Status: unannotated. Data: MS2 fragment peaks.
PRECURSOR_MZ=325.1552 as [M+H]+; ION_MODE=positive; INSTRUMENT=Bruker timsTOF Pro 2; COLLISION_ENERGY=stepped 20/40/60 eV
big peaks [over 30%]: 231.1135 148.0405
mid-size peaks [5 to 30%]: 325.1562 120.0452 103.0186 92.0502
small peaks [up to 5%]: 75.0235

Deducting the [M+H]+ adduct from the precursor gives 325.1552 - 1.0073 = 324.1479 Da.
We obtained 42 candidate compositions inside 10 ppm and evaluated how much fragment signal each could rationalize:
C12H20N8OS -0.5 ppm, 100%
C19H20N2O3 +1.6 ppm, 100%
C16H21FN2O4 -1.9 ppm, 100%
Candidate C19H20N2O3 preferred (+1.6 ppm, RDBE 11); candidates such as C12H20N8OS achieve the same coverage only with more heteroatom kinds.
Sub-formulas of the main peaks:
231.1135 C13H15N2O2+, loss of C6H6O
148.0405 C8H6NO2+, loss of C11H15NO
120.0452 C7H6NO+, loss of C12H15NO2
103.0186 C7H3O+, loss of C12H18N2O2
92.0502 C6H6N+, loss of C13H15NO3
Observed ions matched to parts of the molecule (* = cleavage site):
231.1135 *C1CCN(C(=O)c2cccc(C(N)=O)c2)CC1
148.0405 *C(=O)c1cccc(C(N)=O)c1
120.0452 *c1cccc(C(N)=O)c1
Our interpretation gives 3-(4-phenoxypiperidine-1-carbonyl)benzamide (C19H20N2O3): NC(=O)c1cccc(C(=O)N2CCC(Oc3ccccc3)CC2)c1
